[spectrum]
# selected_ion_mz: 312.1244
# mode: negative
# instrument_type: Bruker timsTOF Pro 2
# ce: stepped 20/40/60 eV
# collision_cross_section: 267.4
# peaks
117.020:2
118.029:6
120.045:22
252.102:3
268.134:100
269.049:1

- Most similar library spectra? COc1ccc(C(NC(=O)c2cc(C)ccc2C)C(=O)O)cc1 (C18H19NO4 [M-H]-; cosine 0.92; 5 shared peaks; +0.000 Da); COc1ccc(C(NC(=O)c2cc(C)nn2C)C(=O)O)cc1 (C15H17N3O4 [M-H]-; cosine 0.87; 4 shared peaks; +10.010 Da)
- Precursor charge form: [M+HCOO]-
- Computed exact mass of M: 267.1271
- Which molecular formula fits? C14H18FNO3
- Which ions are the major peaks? 268.134 C14H19FNO3-
- Identify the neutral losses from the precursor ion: CO2 (carbon dioxide) to 268.134
- Structure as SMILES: O=C(O)C1CCCN1CCCOc1ccc(F)cc1
